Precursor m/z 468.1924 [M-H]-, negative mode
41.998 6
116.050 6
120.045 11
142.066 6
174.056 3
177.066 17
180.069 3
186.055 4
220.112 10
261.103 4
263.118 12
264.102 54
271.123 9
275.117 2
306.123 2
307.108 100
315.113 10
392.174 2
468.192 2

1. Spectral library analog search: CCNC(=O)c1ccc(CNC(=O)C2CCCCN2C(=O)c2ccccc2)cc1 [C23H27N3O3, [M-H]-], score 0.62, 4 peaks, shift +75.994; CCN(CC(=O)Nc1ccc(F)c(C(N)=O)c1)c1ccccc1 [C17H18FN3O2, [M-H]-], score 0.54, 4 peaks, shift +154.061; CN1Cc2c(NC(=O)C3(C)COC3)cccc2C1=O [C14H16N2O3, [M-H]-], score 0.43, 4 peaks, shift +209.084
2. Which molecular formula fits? C28H27N3O4
3. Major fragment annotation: 307.108 C18H15N2O3-; 264.102 C17H14NO2-; 177.066 C9H9N2O2-
4. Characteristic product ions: 41.998 = cyanate
5. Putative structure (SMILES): COC(=O)C(Cc1ccccc1)NC(=O)C(Cc1c[nH]c2ccccc12)NC(=O)c1ccccc1
6. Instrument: Orbitrap ID-X
7. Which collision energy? 30% (normalized)
